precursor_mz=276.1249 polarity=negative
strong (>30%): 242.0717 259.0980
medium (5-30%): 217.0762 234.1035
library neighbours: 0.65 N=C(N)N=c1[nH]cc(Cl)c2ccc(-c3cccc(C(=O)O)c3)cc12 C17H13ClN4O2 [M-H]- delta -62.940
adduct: [M-H]-
formula: C16H15N5
fragments: 259.0980 C16H11N4-; 242.0717 C16H8N3-; 234.1035 C15H12N3-; 217.0762 C15H9N2-
class: Indoles and derivatives / Indoles
groups: benzene ring; indole
smiles: N=C(N)c1ccc(-c2cc3ccc(C(=N)N)cc3[nH]2)cc1
name: dapi
instrument: Orbitrap ID-X
collision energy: NCE 60
